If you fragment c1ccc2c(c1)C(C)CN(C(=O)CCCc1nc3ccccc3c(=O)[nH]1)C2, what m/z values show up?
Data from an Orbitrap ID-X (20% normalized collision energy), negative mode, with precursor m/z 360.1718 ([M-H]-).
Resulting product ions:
strong (>30%): 360.1709 [C22H22N3O2-]
medium (5-30%): 159.0558 [C9H7N2O-] 213.0662 [C12H9N2O2-]
weak (<5%): 40.0202
